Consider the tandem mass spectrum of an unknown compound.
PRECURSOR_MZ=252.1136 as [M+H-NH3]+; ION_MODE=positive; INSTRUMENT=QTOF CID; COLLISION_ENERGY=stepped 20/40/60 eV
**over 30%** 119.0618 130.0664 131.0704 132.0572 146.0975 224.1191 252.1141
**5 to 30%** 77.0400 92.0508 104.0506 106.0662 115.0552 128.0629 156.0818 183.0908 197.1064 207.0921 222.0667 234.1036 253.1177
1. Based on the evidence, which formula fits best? C15H16N4O
2. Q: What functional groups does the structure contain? amide, primary amine, benzene ring, pyrimidine
3. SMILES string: C1CC1c1nccc(C(=O)Nc2cccc(CN)c2)n1
